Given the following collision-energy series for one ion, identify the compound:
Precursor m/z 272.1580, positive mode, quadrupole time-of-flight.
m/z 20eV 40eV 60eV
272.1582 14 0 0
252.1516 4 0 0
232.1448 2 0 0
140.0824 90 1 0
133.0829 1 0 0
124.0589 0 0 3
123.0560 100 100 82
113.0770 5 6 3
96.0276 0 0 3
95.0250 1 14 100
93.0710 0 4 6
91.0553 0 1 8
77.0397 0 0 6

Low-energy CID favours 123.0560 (C6H7N2O+), whereas high-energy CID favours 95.0250 (C4H3N2O+).
Q: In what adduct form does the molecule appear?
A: [M+H]+
Q: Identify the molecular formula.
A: C13H19F2N3O
Q: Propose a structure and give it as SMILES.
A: CCn1cnc(C(=O)NC2(C)CCC(F)(F)CC2)c1
